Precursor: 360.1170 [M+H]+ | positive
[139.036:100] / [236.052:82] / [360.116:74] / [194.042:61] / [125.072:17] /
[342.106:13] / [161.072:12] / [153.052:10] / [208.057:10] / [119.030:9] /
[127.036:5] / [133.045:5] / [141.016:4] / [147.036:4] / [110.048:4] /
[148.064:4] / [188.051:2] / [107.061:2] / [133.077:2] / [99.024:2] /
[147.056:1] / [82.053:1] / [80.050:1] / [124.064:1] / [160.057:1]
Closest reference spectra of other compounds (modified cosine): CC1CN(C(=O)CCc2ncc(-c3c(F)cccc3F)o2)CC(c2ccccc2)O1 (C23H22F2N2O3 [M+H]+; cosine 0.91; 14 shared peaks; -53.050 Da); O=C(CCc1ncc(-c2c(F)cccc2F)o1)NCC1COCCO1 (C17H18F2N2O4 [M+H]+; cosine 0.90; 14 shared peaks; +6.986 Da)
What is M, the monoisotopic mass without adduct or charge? 359.1081
Proposed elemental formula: C18H15F2N3O3
Which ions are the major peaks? 342.106 C18H14F2N3O2+, 236.052 C12H8F2NO2+, 194.042 C10H6F2NO+
Count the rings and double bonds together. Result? 12
Structure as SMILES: Cn1cc(NC(=O)CCc2ncc(-c3c(F)cccc3F)o2)ccc1=O
Annotated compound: 3-[5-(2,6-difluorophenyl)-1,3-oxazol-2-yl]-N-(1-methyl-6-oxo-1,6-dihydropyridin-3-yl)propanamide
Instrument: Bruker timsTOF Pro 2
Collision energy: stepped 20/40/60 eV
